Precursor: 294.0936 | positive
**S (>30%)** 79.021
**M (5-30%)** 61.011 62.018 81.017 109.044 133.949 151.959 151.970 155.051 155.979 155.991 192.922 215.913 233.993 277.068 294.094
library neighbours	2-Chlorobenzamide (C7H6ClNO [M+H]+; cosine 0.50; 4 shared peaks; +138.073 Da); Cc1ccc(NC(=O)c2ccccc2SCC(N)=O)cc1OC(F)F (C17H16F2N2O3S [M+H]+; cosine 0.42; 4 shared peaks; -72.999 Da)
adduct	[M+H]+
formula	C15H13F2NO3
fragments	277.068 C15H11F2O3+, 155.051 C8H8FO2+, 109.044 C7H6F+
smiles	c1(O)cc(CC)c(F)cc1Oc1ccc(C(N)=O)cc1F
instrument	Orbitrap ID-X
collision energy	NCE 20/30/60 merged
